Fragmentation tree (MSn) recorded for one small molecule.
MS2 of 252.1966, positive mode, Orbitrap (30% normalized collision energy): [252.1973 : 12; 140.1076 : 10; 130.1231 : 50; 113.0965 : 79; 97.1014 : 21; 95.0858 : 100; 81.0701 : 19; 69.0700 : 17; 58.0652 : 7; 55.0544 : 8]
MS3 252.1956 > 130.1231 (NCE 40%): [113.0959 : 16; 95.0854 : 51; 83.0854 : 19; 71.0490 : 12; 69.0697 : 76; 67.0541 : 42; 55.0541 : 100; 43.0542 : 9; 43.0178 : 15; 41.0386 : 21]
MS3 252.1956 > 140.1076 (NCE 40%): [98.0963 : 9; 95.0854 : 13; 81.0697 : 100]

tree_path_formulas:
C15H26NO2+ -(C8H10O)-> C7H16NO+
C15H26NO2+ -(C7H12O)-> C8H14NO+
Adduct: [M+H-H2O]+
Formula: C15H27NO3
Smiles: CC(NC(=O)CC1(O)CCCCC1)C1CCOCC1
